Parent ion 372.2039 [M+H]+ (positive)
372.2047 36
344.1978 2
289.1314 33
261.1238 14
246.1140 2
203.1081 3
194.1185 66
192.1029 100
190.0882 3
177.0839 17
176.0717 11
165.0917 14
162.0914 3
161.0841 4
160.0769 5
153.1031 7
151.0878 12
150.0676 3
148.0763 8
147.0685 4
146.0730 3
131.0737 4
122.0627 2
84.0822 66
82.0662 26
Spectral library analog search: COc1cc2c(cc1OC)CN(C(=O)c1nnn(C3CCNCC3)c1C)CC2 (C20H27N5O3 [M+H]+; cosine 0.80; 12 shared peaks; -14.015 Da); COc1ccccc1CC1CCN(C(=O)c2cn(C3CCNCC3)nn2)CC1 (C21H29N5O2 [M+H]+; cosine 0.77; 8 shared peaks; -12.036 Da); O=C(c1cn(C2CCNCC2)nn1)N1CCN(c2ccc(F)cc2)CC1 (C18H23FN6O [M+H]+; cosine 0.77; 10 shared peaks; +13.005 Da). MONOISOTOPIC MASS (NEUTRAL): 371.1957. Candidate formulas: C10H27FN9O3P (+2.1 ppm), C19H25N5O3 (+2.4 ppm), C19H28ClF2N3 (+7.1 ppm), C17H35Cl2NO3 (-7.5 ppm), C17H24F3N5O (+9.0 ppm); 49 CHNOPSFCl formulas within 10 ppm. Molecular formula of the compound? C19H25N5O3. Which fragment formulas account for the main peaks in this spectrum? 289.1314 C14H17N4O3+, 194.1185 C11H16NO2+, 192.1029 C11H14NO2+, 176.0717 C10H10NO2+, 165.0917 C10H13O2+, 148.0763 C9H10NO+, 84.0822 C5H10N+, 82.0662 C5H8N+. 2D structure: COc1cc2c(cc1OC)CN(C(=O)c1cn(C3CCNCC3)nn1)CC2. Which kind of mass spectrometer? Bruker timsTOF Pro 2. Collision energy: 20/40/60 eV combined. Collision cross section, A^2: 198.1.
